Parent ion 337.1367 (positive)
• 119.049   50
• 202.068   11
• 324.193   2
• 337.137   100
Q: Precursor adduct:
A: [M+H]+
Q: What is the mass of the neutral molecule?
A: 336.1296
Q: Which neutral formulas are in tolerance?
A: C20H20N2OS (-0.6 ppm), C15H20F4N2S (+3.2 ppm), C21H21O2P (+4.5 ppm); 31 CHNOPSFCl formulas within 5 ppm
Q: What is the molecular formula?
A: C20H20N2OS
Q: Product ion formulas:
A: 202.068 C12H12NS+, 119.049 C8H7O+
Q: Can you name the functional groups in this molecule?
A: amide; benzene ring; thiazole
Q: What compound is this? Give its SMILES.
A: Cc1ccc(C(=O)NCCc2sc(-c3ccccc3)nc2C)cc1
Q: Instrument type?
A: Orbitrap ID-X
Q: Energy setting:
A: NCE 20
